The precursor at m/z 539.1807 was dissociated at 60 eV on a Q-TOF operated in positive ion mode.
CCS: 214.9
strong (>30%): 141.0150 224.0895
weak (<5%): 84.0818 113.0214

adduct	[2M+H]+
formula	C13H13F2NO3
fragments	141.0150 C7H3F2O+; 84.0818 C5H10N+
diagnostic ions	84.0818 = tetrahydropyridinium (piperidine type)
smiles	Fc1ccc(F)cc1C(=O)N1CCCCC1C(=O)O
